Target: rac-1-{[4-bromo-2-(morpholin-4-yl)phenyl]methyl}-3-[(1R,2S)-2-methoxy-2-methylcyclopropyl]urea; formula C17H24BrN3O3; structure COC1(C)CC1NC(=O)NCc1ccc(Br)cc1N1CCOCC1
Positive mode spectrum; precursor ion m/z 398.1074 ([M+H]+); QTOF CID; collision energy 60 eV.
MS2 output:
117.0581: 84%; 118.0657: 39%; 119.0734: 28%; 130.0660: 46% C9H8N+; 131.0736: 38% C9H9N+; 132.0815: 42% C9H10N+; 144.0818: 100% C10H10N+; 146.0963: 33% C10H12N+; 197.9922: 34% C8H9BrN+; 224.0074: 31% C10H11BrN+; 226.0230: 50% C10H13BrN+; 254.0185: 38% C11H13BrNO+
CCS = 186.8
